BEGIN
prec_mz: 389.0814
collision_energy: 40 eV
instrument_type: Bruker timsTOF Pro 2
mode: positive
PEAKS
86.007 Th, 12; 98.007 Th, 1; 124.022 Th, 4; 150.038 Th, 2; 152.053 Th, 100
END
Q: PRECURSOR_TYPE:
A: [M+H]+
Q: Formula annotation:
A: C16H18F2N2O3S2
Q: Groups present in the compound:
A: sulfonamide, benzene ring, thiazole
Q: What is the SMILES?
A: O=S(=O)(NC1(c2nccs2)CCCC1)c1ccc(OCC(F)F)cc1
